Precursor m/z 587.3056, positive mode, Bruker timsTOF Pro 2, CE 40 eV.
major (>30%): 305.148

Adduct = [2M+Na]+
Formula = C14H22N2O4
